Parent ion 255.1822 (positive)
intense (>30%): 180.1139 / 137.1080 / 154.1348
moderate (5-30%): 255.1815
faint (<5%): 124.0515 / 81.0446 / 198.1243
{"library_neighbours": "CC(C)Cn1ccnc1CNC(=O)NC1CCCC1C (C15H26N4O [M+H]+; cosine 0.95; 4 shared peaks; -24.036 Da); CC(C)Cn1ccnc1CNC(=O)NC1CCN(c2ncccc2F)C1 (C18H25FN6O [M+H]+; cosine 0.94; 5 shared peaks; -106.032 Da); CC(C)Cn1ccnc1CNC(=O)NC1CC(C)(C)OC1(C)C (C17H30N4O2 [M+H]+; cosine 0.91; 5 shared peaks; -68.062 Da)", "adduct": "[M+H]+", "neutral_mass": "254.1743", "candidate_formulas": "C9H23FN4O3 (-1.9 ppm), C12H22N4O2 (+2.5 ppm), C7H23ClN8 (+5.9 ppm)", "formula": "C12H22N4O2", "name": "3-(1-hydroxypropan-2-yl)-1-{[1-(2-methylpropyl)-1H-imidazol-2-yl]methyl}urea", "smiles": "CC(C)Cn1ccnc1CNC(=O)NC(C)CO", "instrument": "Bruker timsTOF Pro 2", "collision_energy": "20 eV", "ccs": "160.3"}
